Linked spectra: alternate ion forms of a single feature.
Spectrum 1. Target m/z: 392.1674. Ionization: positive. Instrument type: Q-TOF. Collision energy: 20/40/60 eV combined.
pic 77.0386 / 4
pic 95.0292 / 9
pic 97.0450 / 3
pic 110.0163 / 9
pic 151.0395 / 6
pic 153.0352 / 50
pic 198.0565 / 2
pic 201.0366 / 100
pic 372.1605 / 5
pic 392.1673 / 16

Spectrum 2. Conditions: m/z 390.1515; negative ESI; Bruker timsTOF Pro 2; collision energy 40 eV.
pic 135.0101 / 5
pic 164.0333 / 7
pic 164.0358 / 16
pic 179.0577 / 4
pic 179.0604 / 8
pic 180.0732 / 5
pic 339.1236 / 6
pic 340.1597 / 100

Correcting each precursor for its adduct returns 391.1601 from 392.1674 as [M+H]+, 391.1588 from 390.1515 as [M-H]-.
So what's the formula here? C21H23F2NO4
Which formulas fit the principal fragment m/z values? from the [M-H]- precursor, 179.0577 C9H9NO3-; 164.0358 C8H6NO3-; 164.0333 C9H4F2N-
What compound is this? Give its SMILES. C1COCCC1(CNC(=O)c1ccc(OC)cc1OC(F)F)c1ccccc1
